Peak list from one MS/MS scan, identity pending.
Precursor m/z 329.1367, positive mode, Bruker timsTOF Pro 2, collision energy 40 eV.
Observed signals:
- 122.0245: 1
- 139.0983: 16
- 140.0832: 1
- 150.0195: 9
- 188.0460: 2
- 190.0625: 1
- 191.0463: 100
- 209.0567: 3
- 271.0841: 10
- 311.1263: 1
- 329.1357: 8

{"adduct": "[M+H]+", "formula": "C15H16N6O3", "smiles": "Cc1oc2ncn(C)c(=O)c2c1C(=O)Nc1nnc2n1CCCC2"}
